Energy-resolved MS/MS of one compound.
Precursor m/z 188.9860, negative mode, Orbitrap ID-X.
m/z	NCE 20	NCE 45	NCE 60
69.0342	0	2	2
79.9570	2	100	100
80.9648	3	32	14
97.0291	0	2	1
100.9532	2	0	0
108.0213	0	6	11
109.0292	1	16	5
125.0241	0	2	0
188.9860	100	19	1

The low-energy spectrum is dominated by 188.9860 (C6H5O5S-), the high-energy spectrum by 79.9570 (O3S-).
1. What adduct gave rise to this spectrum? [M-H]-
2. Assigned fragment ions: 109.0292 C6H5O2-; 108.0213 C6H4O2-; 80.9648 HO3S-; 79.9570 O3S-
3. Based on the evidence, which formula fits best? C6H6O5S
4. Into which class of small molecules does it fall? Benzenoids > Benzene and substituted derivatives > Benzenesulfonic acids and derivatives
5. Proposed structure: c1c(O)ccc(O)c1S(=O)(=O)O
6. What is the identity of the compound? 2,5-Dihydroxybenzenesulfonic Acid
